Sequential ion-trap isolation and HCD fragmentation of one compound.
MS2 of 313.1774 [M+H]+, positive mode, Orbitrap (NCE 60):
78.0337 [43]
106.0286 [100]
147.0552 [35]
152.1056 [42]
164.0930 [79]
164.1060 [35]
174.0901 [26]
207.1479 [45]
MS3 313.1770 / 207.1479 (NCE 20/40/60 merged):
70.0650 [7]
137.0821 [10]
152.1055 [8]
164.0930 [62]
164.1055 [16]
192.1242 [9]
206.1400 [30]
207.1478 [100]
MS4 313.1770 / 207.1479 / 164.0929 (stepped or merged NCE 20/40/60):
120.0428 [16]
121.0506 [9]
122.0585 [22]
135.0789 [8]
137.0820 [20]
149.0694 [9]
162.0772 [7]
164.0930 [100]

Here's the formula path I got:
C16H21N6O+, minus C6H4NO gives C10H17N5+, minus C3H7 gives C7H10N5+
{"formula": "C16H20N6O", "smiles": "CN(C)c1nc(N2CCCC2)ncc1NC(=O)c1cccnc1"}
